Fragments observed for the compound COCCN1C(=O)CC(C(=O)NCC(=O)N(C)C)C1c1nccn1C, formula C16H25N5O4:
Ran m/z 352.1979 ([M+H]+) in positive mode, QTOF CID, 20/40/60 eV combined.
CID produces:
83.0608 110
119.0610 97
121.0767 117
147.0581 57
149.0716 80
168.0664 301
175.0512 69
190.0982 76
204.0779 73
247.1202 152
250.1197 167
277.1303 68
279.1464 108
307.1411 80
320.1732 93
352.1998 999
Ion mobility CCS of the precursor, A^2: 182.7
